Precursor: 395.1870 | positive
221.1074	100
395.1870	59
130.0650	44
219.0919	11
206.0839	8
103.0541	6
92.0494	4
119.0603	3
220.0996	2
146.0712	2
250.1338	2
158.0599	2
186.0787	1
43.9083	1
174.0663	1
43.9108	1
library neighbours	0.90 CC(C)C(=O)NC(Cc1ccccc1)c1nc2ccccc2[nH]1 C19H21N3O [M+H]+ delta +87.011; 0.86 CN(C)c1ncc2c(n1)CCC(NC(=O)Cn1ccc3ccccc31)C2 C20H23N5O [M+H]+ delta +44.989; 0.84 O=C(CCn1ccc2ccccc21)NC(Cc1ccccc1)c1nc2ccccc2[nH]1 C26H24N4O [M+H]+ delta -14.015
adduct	[M+H]+
neutral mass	394.1794
candidate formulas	C25H22N4O (+0.9 ppm), C16H31ClN4O3S (-2.1 ppm), C19H32F2O2S2 (-3.7 ppm), C20H22F4N4 (+4.2 ppm); 51 CHNOPSFCl formulas within 5 ppm
formula	C25H22N4O
fragments	221.1074 C15H13N2+, 219.0919 C15H11N2+, 130.0650 C9H8N+, 119.0603 C7H7N2+, 103.0541 C8H7+
rdbe	17
smiles	c1ccc2[nH]c(C(Cc3ccccc3)NC(=O)Cn3ccc4ccccc43)nc2c1
instrument	Orbitrap ID-X
collision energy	NCE 20/45/60 merged
